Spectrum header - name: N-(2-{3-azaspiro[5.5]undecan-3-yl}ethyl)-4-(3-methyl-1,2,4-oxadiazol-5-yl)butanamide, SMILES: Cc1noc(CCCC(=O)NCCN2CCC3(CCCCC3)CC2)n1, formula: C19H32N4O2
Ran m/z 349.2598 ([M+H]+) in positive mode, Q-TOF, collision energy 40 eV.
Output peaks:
196.1086|1.00
98.0606|0.74
154.1599|0.56
180.1755|0.27
111.0558|0.25
86.0608|0.18
349.2614|0.16
140.0711|0.07
99.0559|0.05
152.0825|0.03
153.0665|0.03
112.0767|0.02
Ion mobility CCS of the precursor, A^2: 186.6
